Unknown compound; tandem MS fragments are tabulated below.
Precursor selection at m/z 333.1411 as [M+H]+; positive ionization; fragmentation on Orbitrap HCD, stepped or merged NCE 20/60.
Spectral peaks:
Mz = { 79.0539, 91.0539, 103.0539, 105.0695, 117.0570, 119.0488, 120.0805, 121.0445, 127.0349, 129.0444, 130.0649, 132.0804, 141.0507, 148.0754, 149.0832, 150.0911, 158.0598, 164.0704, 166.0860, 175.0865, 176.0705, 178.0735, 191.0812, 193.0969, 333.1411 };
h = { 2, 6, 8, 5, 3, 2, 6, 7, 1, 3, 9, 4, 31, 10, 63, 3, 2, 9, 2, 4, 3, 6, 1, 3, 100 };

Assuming [M+H]+, subtracting the adduct gives 333.1411 - 1.0073 = 332.1338 Da for the neutral.
32 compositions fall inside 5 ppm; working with C18H18F2N2O2 (+0.6 ppm; RDBE 10).
MS2 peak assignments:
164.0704 C9H10NO2+, loss of C9H9F2N
149.0832 C9H11NO+, loss of C9H8F2NO
148.0754 C9H10NO+, loss of C9H9F2NO
141.0507 C8H7F2+, loss of C10H12N2O2
130.0649 C9H8N+, loss of C9H11F2NO2
121.0445 C8H6F+, loss of C10H13FN2O2
103.0539 C8H7+, loss of C10H12F2N2O2
Bond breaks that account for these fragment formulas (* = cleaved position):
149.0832 *c1cc(=O)[nH]c2c1CCCC2
148.0754 *c1cc(=O)[nH]c2c1CCCC2
141.0507 *CCc1cccc(F)c1F
Taken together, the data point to O=C(NCCc1cccc(F)c1F)c1cc(=O)[nH]c2c1CCCC2 (C18H18F2N2O2).
